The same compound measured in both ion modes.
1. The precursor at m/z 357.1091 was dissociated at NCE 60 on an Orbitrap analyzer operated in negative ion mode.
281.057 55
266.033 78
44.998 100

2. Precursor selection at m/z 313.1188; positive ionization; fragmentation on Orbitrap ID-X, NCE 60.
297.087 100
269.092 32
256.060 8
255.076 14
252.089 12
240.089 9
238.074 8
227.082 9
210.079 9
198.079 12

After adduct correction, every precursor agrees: 312.1109 from 357.1091 as [M+HCOO]-; 312.1115 from 313.1188 as [M+H]+.
Formula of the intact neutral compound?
C17H16N2O4
Give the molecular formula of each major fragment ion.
from the [M+H]+ precursor, 297.087 C16H13N2O4+; 269.092 C15H13N2O3+; 255.076 C14H11N2O3+; 252.089 C15H12N2O2+; 240.089 C14H12N2O2+
Annotation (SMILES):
COc1ccc(-c2nc3ccc(NC(C)=O)cc3o2)cc1OC
